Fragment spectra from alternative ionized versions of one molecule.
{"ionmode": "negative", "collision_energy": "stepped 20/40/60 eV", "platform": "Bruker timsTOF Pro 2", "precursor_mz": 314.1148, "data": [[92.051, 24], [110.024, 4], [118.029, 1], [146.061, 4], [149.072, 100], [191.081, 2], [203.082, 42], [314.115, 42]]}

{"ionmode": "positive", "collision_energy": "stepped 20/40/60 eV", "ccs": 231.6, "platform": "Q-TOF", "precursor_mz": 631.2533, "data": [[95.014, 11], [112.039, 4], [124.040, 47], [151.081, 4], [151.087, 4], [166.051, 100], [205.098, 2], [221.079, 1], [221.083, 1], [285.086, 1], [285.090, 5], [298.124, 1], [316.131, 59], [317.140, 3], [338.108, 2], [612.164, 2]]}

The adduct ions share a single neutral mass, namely 315.1221 from 314.1148 as [M-H]-; 315.1230 from 631.2533 as [2M+H]+.
Question: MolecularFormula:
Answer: C16H17N3O4
Question: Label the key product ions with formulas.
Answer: from the [M-H]- precursor, 203.082 C11H11N2O2-, 149.072 C8H9N2O-, 146.061 C9H8NO-, 110.024 C5H4NO2-, 92.051 C6H6N-
Question: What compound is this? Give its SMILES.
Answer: CNC(=O)c1cccc(NC(=O)CCNC(=O)c2ccco2)c1
